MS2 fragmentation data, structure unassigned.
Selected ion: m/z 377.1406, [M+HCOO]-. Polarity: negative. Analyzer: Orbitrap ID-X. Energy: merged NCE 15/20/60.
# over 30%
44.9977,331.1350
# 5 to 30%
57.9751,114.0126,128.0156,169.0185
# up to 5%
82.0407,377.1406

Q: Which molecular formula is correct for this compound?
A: C15H20N6OS
Q: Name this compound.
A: 2-[(4-amino-5-methyl-4H-1,2,4-triazol-3-yl)sulfanyl]-1-(4-phenylpiperazin-1-yl)ethanone
Q: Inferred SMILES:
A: Cc1nnc(SCC(=O)N2CCN(c3ccccc3)CC2)n1N
